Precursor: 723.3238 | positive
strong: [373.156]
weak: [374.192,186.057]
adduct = [2M+Na]+
neutral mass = 350.1664
formula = C18H26N2O3S
precursor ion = C36H52N4NaO6S2+
fragments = 373.156 C18H26N2NaO3S+
smiles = CC1C(C)S(=O)(=O)CCN1C(=O)NC1CCCCc2ccccc21
instrument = Bruker timsTOF Pro 2
collision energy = 40 eV
ccs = 248.1
